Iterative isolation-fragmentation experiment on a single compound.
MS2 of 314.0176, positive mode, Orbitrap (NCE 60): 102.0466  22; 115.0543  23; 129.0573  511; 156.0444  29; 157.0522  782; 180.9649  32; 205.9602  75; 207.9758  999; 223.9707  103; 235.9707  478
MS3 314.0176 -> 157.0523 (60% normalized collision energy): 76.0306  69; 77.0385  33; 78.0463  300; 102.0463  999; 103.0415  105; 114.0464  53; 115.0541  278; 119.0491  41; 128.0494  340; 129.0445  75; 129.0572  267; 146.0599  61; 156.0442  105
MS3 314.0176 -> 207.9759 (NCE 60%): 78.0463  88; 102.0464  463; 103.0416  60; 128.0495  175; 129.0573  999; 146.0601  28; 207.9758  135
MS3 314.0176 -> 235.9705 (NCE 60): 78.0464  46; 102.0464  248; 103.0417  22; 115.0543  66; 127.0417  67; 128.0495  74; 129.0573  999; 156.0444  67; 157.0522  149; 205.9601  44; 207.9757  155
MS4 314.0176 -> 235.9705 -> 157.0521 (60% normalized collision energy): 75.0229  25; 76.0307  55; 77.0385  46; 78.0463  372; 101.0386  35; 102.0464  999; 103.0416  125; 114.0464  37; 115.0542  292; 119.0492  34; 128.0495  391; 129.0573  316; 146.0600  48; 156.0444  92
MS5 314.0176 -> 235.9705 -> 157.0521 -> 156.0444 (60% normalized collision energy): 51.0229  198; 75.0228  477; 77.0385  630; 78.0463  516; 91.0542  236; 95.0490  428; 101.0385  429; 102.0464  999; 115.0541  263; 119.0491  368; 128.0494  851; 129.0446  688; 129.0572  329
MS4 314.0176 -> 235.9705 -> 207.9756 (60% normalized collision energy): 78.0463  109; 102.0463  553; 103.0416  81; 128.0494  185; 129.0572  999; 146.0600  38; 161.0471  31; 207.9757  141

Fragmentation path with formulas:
C16H13BrNO+ -(C6H6Br)-> C10H7NO+
C16H13BrNO+ -(C7H6O)-> C9H7BrN+
C16H13BrNO+ -(C6H6)-> C10H7BrNO+ -(Br)-> C10H7NO+ -(H)-> C10H6NO+
C16H13BrNO+ -(C6H6)-> C10H7BrNO+ -(CO)-> C9H7BrN+
Determine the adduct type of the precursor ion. [M+H]+
Which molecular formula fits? C16H12BrNO
Which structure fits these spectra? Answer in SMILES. O=c1[nH]c2ccc(Br)cc2cc1Cc1ccccc1
